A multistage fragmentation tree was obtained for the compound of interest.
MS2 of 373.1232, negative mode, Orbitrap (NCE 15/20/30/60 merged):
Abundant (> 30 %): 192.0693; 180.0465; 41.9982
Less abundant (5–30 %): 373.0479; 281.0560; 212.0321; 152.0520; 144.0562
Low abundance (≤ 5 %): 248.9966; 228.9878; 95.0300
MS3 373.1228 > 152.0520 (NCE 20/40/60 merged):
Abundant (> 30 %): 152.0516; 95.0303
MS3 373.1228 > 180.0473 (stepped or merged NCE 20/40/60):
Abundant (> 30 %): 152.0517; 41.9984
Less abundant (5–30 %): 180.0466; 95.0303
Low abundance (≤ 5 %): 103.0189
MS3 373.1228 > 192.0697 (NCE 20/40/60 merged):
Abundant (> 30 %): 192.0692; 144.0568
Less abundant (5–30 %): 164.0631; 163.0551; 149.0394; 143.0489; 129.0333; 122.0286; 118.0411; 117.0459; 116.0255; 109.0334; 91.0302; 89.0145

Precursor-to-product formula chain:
C17H15F2N6O2- -(C9H8FN5O)-> C8H7FNO-
C17H15F2N6O2- -(C8H8FN5)-> C9H7FNO2-
adduct: [M-H]-
formula: C17H16F2N6O2
smiles: Cc1nnnn1-c1cc(NC(=O)NCC(O)c2ccc(F)cc2)ccc1F
